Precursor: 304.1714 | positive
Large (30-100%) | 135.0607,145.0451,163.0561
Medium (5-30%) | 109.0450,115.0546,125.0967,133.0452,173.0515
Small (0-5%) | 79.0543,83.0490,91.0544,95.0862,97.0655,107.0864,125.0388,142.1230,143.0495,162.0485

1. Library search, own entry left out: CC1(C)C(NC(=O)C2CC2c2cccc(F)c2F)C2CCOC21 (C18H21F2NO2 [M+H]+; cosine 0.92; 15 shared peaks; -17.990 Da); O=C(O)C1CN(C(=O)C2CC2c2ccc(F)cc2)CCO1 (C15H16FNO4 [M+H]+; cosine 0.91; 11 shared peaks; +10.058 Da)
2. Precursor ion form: [M+H]+
3. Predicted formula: C18H22FNO2
4. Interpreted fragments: 163.0561 C10H8FO+; 145.0451 C10H6F+; 135.0607 C9H8F+; 125.0967 C8H13O+; 115.0546 C9H7+
5. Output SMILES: CC1(C)C(NC(=O)C2CC2c2ccc(F)cc2)C2CCOC21
6. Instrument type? Bruker timsTOF Pro 2
7. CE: 40 eV
8. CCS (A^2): 174.6
